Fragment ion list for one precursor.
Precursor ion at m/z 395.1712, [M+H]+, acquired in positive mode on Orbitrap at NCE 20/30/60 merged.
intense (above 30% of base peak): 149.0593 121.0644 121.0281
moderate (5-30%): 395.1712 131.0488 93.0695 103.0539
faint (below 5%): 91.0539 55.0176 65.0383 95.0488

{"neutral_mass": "394.1641", "formula": "C21H22N4O4", "rdbe": "13", "groups": "amide, benzene ring, pyridine, piperidine, pyrimidine", "smiles": "O=c1c2cccnc2[nH]c(=O)n1C1CCN(C(=O)c2ccccc2OCC)CC1"}
